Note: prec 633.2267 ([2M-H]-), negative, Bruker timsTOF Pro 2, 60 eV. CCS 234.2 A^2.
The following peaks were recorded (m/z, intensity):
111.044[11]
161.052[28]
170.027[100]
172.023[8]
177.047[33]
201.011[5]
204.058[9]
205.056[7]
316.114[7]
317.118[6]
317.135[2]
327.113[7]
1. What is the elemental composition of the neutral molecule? C16H16FN3O3
2. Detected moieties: carboxylic acid; amide; benzene ring; pyrazole; aryl fluoride
3. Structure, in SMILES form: c1ccc(F)c(-n2cc(C(=O)NC(CC(=O)O)C3CC3)cn2)c1
4. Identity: 3-cyclopropyl-3-{[1-(2-fluorophenyl)-1H-pyrazol-4-yl]formamido}propanoic acid
